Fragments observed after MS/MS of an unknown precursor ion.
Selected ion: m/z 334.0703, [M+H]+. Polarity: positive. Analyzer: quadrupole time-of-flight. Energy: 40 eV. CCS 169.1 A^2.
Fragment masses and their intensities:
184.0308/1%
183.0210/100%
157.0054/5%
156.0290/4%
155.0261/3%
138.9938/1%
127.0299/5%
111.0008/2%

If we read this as [M+H]+, the neutral should be 334.0703 - 1.0073 = 333.0630 Da.
Note: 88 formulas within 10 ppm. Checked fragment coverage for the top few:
C14H12ClN5O3 +0.5 ppm, 100%
C9H9F2N7O5 -0.9 ppm, 100%
C13H12N5O4P +1.0 ppm, 100%
C12H8FN7O4 +2.5 ppm, 100%
Both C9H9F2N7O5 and C14H12ClN5O3 rationalize the MS/MS pattern to the same extent, and the correct formula is C14H12ClN5O3 (+0.5 ppm, RDBE 11).
MS2 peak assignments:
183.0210 C9H8ClO2+, loss of C5H5N5O
157.0054 C7H6ClO2+, loss of C7H7N5O
155.0261 C8H8ClO+, loss of C6H5N5O2
Likely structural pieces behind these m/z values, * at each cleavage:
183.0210 *Cc1cc2c(cc1Cl)OCCO2
Verdict: 3-[(7-chloro-2,3-dihydro-1,4-benzodioxin-6-yl)methyl]-7-methyl-3H,4H,7H-pyrazolo[3,4-d][1,2,3]triazin-4-one, formula C14H12ClN5O3, SMILES Cn1ncc2c(=O)n(Cc3cc4c(cc3Cl)OCCO4)nnc21.
